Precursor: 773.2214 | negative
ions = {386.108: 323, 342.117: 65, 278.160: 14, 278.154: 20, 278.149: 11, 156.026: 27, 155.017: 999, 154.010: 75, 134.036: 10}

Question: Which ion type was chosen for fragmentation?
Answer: [2M-H]-
Question: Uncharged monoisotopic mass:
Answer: 387.1140
Question: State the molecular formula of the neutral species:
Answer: C20H21NO5S
Question: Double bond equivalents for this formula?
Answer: 11
Question: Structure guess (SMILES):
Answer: c1cc(C(=O)N2CCCC2C(=O)O)ccc1CS(=O)(=O)c1ccc(C)cc1
Question: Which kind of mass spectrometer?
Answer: Bruker timsTOF Pro 2
Question: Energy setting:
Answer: 60 eV
Question: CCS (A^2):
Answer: 259.4
